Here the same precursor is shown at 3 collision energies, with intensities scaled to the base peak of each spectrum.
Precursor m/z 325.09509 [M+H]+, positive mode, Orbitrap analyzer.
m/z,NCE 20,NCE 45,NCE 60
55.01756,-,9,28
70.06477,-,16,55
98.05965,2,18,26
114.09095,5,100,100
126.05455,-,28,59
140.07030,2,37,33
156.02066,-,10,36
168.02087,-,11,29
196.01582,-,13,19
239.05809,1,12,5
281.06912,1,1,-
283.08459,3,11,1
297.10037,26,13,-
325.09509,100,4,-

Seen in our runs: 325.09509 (C15H18ClN2O4+) tops the low-energy scan, 114.09095 (C6H12NO+) tops the high-energy scan.
Q: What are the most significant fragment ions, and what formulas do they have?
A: 297.10037 C14H18ClN2O3+, 283.08459 C13H16ClN2O3+, 239.05809 C11H12ClN2O2+, 196.01582 C9H7ClNO2+, 168.02087 C8H7ClNO+, 156.02066 C7H7ClNO+, 140.07030 C7H10NO2+, 126.05455 C6H8NO2+
Q: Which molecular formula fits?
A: C15H17ClN2O4
Q: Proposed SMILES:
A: COc1ccc(N2C(=O)CC(N3CCOCC3)C2=O)cc1Cl
